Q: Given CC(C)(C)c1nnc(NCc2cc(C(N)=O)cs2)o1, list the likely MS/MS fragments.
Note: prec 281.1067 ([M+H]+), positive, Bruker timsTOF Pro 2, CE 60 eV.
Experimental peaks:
113.0061;100 = C5H5OS+,85.0113;36 = C4H5S+,94.9956;21 = C5H3S+,97.0112;17 = C5H5S+,140.0173;16 = C6H6NOS+,122.9904;5 = C6H3OS+,112.0221;4 = C5H6NS+,68.9799;3,78.0343;3,96.0036;3 = C5H4S+
